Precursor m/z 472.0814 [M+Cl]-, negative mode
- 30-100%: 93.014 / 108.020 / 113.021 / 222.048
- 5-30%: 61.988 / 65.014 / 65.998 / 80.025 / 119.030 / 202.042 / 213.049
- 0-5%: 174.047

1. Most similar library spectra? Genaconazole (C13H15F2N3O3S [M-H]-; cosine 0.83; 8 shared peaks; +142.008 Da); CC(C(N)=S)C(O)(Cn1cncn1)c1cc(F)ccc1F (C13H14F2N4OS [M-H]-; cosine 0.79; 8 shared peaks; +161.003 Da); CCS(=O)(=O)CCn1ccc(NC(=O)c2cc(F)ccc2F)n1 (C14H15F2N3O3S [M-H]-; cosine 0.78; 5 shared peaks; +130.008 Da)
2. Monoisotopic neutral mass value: 437.1122
3. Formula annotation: C22H17F2N5OS
4. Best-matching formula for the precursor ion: C22H17ClF2N5OS-
5. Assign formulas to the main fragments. 113.021 C6H3F2-, 108.020 C4H2N3O-, 93.014 C6H2F-
6. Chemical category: Benzenoids > Benzene and substituted derivatives > Phenylpropanes
7. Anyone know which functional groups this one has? alcohol; nitrile; benzene ring; thiazole; aryl fluoride
8. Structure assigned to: Isavuconazole
9. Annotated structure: c1cc(-c2csc(C(C)C(O)(Cn3cncn3)c3cc(F)ccc3F)n2)ccc1C#N
10. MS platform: Orbitrap ID-X, MSn scans merged into one pseudo-MS2
11. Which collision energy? stepped or merged NCE 15/20/40/60
